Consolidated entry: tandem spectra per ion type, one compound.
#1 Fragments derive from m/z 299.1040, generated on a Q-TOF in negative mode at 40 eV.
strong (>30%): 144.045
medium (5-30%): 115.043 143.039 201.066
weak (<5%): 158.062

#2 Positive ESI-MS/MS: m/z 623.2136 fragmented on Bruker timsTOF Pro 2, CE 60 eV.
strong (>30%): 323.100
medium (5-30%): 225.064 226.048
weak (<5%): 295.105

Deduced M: 300.1113 from 299.1040 as [M-H]-, 300.1122 from 623.2136 as [2M+Na]+.
Question: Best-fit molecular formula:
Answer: C16H16N2O4
Question: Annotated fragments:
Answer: from the [M-H]- precursor, 201.066 C11H9N2O2-; 144.045 C9H6NO-; 143.039 C9H5NO-; 115.043 C8H5N-
Question: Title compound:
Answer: 1-{[(1-methoxyisoquinolin-3-yl)formamido]methyl}cyclopropane-1-carboxylic acid
Question: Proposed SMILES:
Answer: COc1nc(C(=O)NCC2(C(=O)O)CC2)cc2ccccc12
